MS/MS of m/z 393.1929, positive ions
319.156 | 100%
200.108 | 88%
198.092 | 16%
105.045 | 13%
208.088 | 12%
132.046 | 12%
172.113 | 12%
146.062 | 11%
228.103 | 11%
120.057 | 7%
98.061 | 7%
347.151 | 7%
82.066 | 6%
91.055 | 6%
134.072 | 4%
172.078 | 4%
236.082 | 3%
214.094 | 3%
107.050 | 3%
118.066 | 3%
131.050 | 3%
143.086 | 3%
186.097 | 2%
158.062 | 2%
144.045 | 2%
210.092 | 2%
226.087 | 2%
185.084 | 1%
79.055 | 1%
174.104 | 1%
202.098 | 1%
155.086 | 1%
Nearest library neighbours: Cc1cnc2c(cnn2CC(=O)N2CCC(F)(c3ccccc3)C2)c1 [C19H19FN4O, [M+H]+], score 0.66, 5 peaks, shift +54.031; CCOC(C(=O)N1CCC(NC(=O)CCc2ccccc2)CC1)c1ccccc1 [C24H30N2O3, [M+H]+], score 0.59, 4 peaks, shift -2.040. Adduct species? [M+H]+. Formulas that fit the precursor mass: C22H24N4O3 (+2.0 ppm), C10H30FN8O3PS (-6.9 ppm), C19H26ClFN6 (-9.0 ppm); 92 CHNOPSFCl formulas within 10 ppm. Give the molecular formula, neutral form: C22H24N4O3. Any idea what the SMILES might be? CCOC(C(=O)N1CCC(c2nc(-c3ccccn3)no2)CC1)c1ccccc1. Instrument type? Bruker timsTOF Pro 2. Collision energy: 40 eV. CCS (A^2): 184.4.
